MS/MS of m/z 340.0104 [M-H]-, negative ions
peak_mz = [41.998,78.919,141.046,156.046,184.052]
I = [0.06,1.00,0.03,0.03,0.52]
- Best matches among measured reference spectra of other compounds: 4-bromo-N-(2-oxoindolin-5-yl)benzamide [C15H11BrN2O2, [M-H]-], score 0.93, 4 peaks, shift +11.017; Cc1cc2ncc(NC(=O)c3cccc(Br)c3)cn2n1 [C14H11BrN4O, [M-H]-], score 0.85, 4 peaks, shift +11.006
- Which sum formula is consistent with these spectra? C16H12BrN3O
- Any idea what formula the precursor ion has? C16H11BrN3O-
- Which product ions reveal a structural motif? 78.919 = bromide, 41.998 = cyanate
- Translate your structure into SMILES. O=C(Nc1ccc(-c2ccn[nH]2)cc1)c1ccc(Br)cc1
- What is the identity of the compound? 4-bromo-N-[4-(1H-pyrazol-3-yl)phenyl]benzamide
- Instrument: Orbitrap ID-X
- Which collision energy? NCE 60
